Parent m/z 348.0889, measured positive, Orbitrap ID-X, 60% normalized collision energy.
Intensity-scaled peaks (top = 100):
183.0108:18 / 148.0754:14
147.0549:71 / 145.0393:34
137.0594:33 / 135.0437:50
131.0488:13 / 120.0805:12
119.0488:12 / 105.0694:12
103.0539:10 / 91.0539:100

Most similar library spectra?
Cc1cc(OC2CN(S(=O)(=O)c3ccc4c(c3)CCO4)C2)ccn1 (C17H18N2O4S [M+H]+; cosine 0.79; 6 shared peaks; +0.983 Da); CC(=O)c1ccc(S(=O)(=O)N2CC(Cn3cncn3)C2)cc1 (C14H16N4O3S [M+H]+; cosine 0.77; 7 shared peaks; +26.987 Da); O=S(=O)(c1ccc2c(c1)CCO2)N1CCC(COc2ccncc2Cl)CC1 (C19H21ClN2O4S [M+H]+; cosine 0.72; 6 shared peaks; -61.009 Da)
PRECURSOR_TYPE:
[M+H]+
Neutral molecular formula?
C17H17NO5S
Give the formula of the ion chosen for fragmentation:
C17H18NO5S+
Which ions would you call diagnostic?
91.0539 = benzyl/tropylium
Rings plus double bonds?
10
Predicted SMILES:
C(=O)(O)c1cccc(CCNS(=O)(=O)c2ccc3c(c2)CCO3)c1
